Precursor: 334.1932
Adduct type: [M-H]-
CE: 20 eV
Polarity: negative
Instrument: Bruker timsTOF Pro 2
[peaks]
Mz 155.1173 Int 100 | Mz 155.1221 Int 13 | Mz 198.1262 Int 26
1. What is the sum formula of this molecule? C18H26FN3O2
2. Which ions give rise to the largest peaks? 198.1262 C9H16N3O2-, 155.1173 C8H15N2O-
3. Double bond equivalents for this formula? 7
4. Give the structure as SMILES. c1ccc(F)c(CC(C)NC(=O)NCCNC(=O)C2CCCC2)c1
